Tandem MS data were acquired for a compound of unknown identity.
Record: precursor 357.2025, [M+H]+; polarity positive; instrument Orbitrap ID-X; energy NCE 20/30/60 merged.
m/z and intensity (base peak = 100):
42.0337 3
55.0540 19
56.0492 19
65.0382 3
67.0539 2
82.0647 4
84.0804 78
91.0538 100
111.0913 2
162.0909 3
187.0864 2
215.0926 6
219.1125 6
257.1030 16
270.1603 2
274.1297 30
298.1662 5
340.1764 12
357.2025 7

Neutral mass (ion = [M+H]+): 357.2025 - 1.0073 = 356.1952 Da.
Even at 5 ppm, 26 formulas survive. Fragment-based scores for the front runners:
C13H25ClN10 0.0 ppm, 83%
C18H32N2OS2 -1.1 ppm, 97%
C18H24N6O2 -2.4 ppm, 100%
C18H24N6O2 was retained as the molecular formula: -2.4 ppm, RDBE 10, best fragment agreement.
The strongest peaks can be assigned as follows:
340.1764 C18H22N5O2+, loss of ammonia (H3N)
298.1662 C16H20N5O+, loss of C2H5NO
274.1297 C13H16N5O2+, loss of C5H9N
257.1030 C13H13N4O2+, loss of C5H12N2
215.0926 C11H11N4O+, loss of C7H14N2O
91.0538 C7H7+, loss of C11H18N6O2; benzyl/tropylium
84.0804 C5H10N+, loss of C13H15N5O2; tetrahydropyridinium (piperidine type)
56.0492 C3H6N+, loss of C15H19N5O2
55.0540 C4H7+, loss of C14H18N6O2
Likely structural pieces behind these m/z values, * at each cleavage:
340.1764 *C(=O)CCN(Cc1ccccc1)C(=O)c1cn(C2CCNCC2)nn1
298.1662 *CN(Cc1ccccc1)C(=O)c1cn(C2CCNCC2)nn1
274.1297 *n1cc(C(=O)N(CCC(N)=O)Cc2ccccc2)nn1
257.1030 *C(=O)CCN(Cc1ccccc1)C(=O)c1cn(*)nn1
It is 3-{N-benzyl-1-[1-(piperidin-4-yl)-1H-1,2,3-triazol-4-yl]formamido}propanamide, C18H24N6O2; SMILES string NC(=O)CCN(Cc1ccccc1)C(=O)c1cn(C2CCNCC2)nn1.
